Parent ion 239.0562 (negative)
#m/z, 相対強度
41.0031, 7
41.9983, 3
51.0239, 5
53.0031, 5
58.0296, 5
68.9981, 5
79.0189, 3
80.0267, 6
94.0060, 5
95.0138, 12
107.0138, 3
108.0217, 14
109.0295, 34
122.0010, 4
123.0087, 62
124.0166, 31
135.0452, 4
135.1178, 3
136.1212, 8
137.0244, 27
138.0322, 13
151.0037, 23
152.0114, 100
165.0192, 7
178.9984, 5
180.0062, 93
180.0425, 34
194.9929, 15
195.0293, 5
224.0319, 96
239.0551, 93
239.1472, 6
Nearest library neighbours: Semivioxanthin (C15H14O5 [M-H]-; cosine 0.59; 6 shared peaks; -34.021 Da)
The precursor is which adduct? [M-H]-
Neutral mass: 240.0634
What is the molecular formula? C11H12O6
In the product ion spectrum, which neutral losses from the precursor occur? CH3 (a methyl radical) to 224.0319
Identify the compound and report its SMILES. COc1c(O)cc2c(c1O)C(C(C)O)OC2=O
Instrument: Orbitrap ID-X, MSn scans merged into one pseudo-MS2
Collision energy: stepped or merged NCE 20/30/40/60
